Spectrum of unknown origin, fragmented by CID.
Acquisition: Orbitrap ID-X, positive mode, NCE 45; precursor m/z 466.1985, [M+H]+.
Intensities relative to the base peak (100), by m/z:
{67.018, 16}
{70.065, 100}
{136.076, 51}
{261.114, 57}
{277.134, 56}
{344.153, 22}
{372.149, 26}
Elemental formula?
C26H23N7O2
What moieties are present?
amide, benzene ring, pyridine, pyrrolidine, imidazole, alkyne
Assigned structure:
C(#CC)C(=O)N1CCCC1c1nc(-c2ccc(C(=O)Nc3ccccn3)cc2)c2c(N)nccn12
What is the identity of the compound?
Acalabrutinib
